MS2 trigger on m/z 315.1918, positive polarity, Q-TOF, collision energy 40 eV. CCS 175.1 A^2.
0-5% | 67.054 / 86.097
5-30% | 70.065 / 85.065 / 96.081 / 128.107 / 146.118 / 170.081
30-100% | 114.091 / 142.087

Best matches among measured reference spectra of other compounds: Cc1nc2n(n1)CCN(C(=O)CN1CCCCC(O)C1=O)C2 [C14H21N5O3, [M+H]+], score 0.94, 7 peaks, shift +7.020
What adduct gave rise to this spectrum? [M+H]+
Composition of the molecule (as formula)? C15H26N2O5
Assign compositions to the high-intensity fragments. 142.087 C7H12NO2+; 114.091 C6H12NO+; 96.081 C6H10N+
Which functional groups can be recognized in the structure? amide, lactam, alcohol, methoxy, piperidine
SMILES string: COCC1(O)CCN(C(=O)CN2CCCCC(O)C2=O)CC1
